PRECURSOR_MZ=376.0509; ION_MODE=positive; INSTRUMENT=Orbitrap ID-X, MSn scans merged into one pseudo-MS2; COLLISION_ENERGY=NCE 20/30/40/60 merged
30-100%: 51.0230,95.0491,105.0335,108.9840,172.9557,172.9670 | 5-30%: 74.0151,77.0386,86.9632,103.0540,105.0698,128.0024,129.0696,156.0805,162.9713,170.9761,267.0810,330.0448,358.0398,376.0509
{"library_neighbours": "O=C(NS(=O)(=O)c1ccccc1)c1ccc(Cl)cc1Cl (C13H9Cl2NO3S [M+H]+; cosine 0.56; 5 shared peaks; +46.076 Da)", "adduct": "[M+H]+", "neutral_mass": "375.0429", "formula": "C19H15Cl2NO3", "neutral_losses": "H2O (water) to 358.0398", "smiles": "O=C(O)CCCc1nc(-c2ccc(Cl)c(Cl)c2)c(-c2ccccc2)o1"}
